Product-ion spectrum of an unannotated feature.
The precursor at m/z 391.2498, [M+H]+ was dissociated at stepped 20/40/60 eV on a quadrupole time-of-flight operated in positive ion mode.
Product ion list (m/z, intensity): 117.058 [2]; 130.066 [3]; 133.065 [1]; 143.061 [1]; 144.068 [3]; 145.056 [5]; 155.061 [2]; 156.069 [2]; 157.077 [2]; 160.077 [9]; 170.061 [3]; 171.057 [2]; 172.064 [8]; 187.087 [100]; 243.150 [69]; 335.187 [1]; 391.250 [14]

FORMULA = C24H30N4O
SMILES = COc1cccc(-c2nn(C(C)(C)C)cc2CN2CCCC2c2ccncc2)c1
NAME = 4-(1-{[1-tert-butyl-3-(3-methoxyphenyl)-1H-pyrazol-4-yl]methyl}pyrrolidin-2-yl)pyridine
